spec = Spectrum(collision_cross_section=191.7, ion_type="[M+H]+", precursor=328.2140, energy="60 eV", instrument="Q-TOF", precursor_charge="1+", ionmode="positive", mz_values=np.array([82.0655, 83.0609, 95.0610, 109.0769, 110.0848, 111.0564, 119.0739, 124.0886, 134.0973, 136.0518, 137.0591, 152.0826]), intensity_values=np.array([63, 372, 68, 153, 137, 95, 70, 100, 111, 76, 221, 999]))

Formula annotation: C18H25N5O. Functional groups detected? aniline nitrogen, urea, benzene ring, piperazine, pyrazole. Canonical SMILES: c1(N2CCN(C(=O)Nc3c(C)nn(C)c3C)CC2)ccccc1C. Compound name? 4-(2-methylphenyl)-N-(1,3,5-trimethyl-1H-pyrazol-4-yl)piperazine-1-carboxamide.
